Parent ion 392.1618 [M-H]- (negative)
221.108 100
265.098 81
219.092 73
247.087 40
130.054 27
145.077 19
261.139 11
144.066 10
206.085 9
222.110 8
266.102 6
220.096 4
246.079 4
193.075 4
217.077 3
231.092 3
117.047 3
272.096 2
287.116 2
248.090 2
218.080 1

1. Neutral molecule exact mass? 393.1689
2. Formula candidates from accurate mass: C22H23N3O4 (+0.6 ppm), C16H32N3O2PS2 (+4.4 ppm), C14H27F4N3O3S (-4.7 ppm), C17H29FNO6P (-6.6 ppm), C14H24FN5O7 (+7.9 ppm); 99 CHNOPSFCl formulas within 10 ppm
3. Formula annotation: C22H23N3O4
4. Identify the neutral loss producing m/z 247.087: C6H11NO3
5. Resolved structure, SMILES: O=C(O)CC1CN(C(=O)CCc2nc3ccccc3n2-c2ccccc2)CCO1
6. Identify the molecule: 2-{4-[3-(1-phenyl-1H-1,3-benzodiazol-2-yl)propanoyl]morpholin-2-yl}acetic acid
7. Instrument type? Bruker timsTOF Pro 2
8. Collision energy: 40 eV
9. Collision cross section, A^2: 195.2
